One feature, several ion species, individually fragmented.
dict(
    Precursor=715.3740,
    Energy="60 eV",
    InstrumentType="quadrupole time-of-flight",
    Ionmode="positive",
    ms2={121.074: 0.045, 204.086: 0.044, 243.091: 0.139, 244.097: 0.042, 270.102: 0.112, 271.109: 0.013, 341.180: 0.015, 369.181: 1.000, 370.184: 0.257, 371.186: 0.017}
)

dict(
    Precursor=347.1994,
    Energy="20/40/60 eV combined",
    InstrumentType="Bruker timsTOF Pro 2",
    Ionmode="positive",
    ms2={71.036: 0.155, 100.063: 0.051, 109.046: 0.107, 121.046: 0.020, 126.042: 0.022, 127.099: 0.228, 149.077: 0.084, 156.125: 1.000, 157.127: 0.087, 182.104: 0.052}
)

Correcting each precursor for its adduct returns 346.1924 from 715.3740 as [2M+Na]+; 346.1921 from 347.1994 as [M+H]+.
formula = C17H23FN6O
fragments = from the [2M+Na]+ precursor, 369.181 C17H23FN6NaO+, 243.091 C12H13FN2NaO+, 204.086 C7H11N5NaO+, 121.074 C5H10N2Na+
smiles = CCCCn1nnnc1CNC(=O)NCC1(c2cccc(F)c2)CC1
